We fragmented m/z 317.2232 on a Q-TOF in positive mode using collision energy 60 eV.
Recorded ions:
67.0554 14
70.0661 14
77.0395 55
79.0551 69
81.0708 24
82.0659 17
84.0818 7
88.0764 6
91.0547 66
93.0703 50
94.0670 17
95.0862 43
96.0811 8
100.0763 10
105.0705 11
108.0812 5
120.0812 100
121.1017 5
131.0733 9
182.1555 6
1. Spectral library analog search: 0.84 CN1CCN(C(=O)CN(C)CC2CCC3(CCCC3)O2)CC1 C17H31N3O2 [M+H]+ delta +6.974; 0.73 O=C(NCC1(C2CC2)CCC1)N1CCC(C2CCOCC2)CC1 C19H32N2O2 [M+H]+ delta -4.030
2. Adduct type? [M+H]+
3. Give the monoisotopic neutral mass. 316.2151
4. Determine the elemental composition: C19H28N2O2
5. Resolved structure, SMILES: Cc1ccc(NC(=O)CN(C)CC2CCC3(CCCC3)O2)cc1
